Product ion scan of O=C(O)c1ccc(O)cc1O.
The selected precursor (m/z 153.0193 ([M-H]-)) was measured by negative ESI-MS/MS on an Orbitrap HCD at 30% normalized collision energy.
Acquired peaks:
strong (>30%): 65.039 [C5H5-] 67.019 109.029 [C6H5O2-]
medium (5-30%): 41.003 153.019 [C7H5O4-]
